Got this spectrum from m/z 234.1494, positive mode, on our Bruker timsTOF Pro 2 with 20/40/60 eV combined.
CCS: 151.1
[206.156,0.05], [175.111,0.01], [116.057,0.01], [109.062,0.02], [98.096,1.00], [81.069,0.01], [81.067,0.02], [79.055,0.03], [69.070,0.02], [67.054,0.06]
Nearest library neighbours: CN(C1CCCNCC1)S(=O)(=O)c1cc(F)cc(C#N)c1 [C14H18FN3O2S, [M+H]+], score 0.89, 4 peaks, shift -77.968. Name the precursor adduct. [M+H-CH3OH]+. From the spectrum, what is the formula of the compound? C15H23NO3. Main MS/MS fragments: 98.096 C6H12N+; 67.054 C5H7+. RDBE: 5. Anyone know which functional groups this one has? ester; amide; methoxy. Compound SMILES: COC(=O)C1(NC(=O)CC2C=CCC2)CCCCC1.
